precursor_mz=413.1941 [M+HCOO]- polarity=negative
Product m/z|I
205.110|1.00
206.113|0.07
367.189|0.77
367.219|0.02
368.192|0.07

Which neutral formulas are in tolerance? C19H24N6O2 (-0.5 ppm), C16H33FN2O2S2 (-2.3 ppm), C18H31ClF2O3 (+7.9 ppm), C14H30FN4O4P (-8.1 ppm); 52 CHNOPSFCl formulas within 10 ppm
Predicted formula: C19H24N6O2
Ion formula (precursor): C20H25N6O4-
Peak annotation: 367.189 C19H23N6O2-; 205.110 C10H13N4O-
Precursor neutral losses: CH2O2 (formic acid from the adduct) to 367.189
Structure, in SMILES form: CCc1cnccc1CNC(=O)N1CCN(c2ncccc2C(N)=O)CC1
Instrument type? Bruker timsTOF Pro 2
Collision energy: 20 eV
Collision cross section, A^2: 201.7
